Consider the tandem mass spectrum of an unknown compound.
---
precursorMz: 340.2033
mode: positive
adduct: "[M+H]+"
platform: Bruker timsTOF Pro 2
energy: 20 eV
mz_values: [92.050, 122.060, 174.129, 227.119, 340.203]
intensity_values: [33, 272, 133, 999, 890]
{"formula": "C20H25N3O2", "smiles": "COc1ncccc1CNC(C(=O)N1CCCCC1)c1ccccc1"}
